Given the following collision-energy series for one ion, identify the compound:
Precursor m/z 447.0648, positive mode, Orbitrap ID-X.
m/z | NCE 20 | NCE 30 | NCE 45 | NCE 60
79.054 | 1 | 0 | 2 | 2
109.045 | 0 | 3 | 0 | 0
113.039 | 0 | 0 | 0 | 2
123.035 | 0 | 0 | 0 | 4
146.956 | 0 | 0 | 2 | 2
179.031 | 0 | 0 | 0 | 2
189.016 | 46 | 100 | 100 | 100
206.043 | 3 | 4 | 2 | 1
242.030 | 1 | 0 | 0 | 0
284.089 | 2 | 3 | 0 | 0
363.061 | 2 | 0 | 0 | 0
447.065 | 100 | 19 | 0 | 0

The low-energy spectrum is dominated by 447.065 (C18H18F3N2O4S2+), the high-energy spectrum by 189.016 (C8H4F3O2+).
Q: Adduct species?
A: [M+H]+
Q: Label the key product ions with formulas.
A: 189.016 C8H4F3O2+
Q: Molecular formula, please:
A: C18H17F3N2O4S2
Q: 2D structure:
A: O=C(c1ccc(OC(F)(F)F)cc1)N1CC2CC1CC2NS(=O)(=O)c1cccs1
